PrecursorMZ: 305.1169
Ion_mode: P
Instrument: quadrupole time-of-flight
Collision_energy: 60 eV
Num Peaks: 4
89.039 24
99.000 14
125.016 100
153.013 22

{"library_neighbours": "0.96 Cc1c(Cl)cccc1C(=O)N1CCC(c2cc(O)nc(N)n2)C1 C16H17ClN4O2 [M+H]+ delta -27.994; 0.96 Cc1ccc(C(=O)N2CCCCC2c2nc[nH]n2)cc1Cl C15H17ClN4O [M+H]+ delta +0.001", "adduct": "[M+H]+", "formula": "C15H17ClN4O", "fragments": "125.016 C7H6Cl+, 89.039 C7H5+", "rdbe": "9", "groups": "amide, benzene ring, pyrrolidine, aryl chloride", "smiles": "Cc1nc(C2CCN(C(=O)c3ccc(Cl)c(C)c3)C2)n[nH]1", "name": "3-[1-(4-chloro-3-methylbenzoyl)pyrrolidin-3-yl]-5-methyl-1H-1,2,4-triazole"}
